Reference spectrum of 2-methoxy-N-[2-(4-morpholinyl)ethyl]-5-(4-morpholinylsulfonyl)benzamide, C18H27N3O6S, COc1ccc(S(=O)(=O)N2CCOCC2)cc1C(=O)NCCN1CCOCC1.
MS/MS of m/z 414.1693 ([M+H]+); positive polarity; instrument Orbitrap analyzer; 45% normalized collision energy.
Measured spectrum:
114.0911,0.05 (C6H12NO+)
176.0706,0.11 (C10H10NO2+)
178.0863,0.05 (C10H12NO2+)
194.0812,0.06
240.0326,0.11 (C10H10NO4S+)
242.0481,0.05 (C10H12NO4S+)
284.0590,0.05 (C12H14NO5S+)
327.1010,1.00 (C14H19N2O5S+)
